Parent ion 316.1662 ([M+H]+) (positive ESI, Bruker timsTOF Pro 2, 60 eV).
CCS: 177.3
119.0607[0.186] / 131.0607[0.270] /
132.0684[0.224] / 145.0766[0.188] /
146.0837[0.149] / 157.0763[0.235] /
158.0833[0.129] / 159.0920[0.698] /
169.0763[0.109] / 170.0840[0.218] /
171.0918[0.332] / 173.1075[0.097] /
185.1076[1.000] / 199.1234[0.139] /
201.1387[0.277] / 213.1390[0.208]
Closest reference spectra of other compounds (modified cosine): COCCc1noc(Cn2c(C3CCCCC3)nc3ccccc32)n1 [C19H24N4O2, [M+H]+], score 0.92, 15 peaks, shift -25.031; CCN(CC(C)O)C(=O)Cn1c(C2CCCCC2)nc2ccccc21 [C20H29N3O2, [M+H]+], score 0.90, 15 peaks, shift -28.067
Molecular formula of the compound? C17H21N3O3
Proposed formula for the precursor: C17H22N3O3+
Product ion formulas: 201.1387 C13H17N2+, 185.1076 C12H13N2+, 171.0918 C11H11N2+, 170.0840 C11H10N2+, 159.0920 C10H11N2+, 157.0763 C10H9N2+, 132.0684 C8H8N2+, 131.0607 C8H7N2+
Rings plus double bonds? 9
Putative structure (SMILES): O=C(O)CNC(=O)Cn1c(C2CCCCC2)nc2ccccc21
